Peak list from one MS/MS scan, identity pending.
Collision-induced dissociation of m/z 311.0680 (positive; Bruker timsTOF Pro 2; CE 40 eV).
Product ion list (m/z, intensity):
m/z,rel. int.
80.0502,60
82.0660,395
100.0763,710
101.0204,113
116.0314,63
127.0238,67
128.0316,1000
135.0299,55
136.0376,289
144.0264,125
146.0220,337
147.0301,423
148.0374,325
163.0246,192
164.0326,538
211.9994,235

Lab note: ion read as [M+H]+, so M = 311.0680 - 1.0073 = 310.0607 Da.
Formula: C11H13F3N2O3S, +2.7 ppm, RDBE 5 (one of 76 candidates at 10 ppm).
What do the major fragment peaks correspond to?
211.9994 C6H5F3NO2S+, loss of C5H9NO
148.0374 C6H5F3N+, loss of C5H9NO3S
146.0220 C6H3F3N+, loss of C5H11NO3S
100.0763 C5H10NO+, loss of C6H4F3NO2S
82.0660 C5H8N+, loss of C6H6F3NO3S
Structural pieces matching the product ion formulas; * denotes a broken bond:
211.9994 *S(=O)(=O)c1ccc(C(F)(F)F)nc1
148.0374 *c1ccc(C(F)(F)F)nc1
146.0220 *c1ccc(C(F)(F)F)nc1
100.0763 *N1CCCC(O)C1
Identification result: 1-{[6-(trifluoromethyl)pyridin-3-yl]sulfonyl}piperidin-3-ol (C11H13F3N2O3S) with SMILES O=S(=O)(c1ccc(C(F)(F)F)nc1)N1CCCC(O)C1.
Remember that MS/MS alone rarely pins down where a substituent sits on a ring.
